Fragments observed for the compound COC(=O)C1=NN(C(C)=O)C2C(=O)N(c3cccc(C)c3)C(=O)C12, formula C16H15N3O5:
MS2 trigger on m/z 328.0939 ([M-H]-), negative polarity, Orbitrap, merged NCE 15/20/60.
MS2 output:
above 30% of base peak: [198.0544 230.0808 286.0820]
